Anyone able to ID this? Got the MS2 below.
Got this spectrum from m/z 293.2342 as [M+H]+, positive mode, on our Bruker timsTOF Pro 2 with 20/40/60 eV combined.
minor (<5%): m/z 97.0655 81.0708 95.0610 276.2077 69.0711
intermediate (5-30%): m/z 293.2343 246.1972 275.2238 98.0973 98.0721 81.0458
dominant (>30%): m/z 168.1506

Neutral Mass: 292.2263
Precursor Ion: C16H29N4O+
Fragments: 275.2238 C16H27N4+; 246.1972 C15H24N3+; 168.1506 C9H18N3+; 98.0973 C6H12N+; 98.0721 C4H8N3+; 97.0655 C6H9O+; 81.0708 C6H9+; 81.0458 C4H5N2+
Neutral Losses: H2O (water) to 275.2238
Formula: C16H28N4O
Rdbe: 5
Groups: amide, primary amine, pyrazole
Smiles: Cc1c(NC(=O)C2(CN)CCCC2)cnn1CCC(C)C
